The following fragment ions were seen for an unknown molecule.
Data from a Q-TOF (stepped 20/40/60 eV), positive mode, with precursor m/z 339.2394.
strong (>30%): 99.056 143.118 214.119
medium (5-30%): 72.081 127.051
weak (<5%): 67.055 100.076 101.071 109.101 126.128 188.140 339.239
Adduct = [M+H]+
Formula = C17H30N4O3
Groups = amide; tertiary amine; urea
Smiles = CC(C)NC(=O)CN(C)CC(=O)NC(=O)NCCC1=CCCCC1
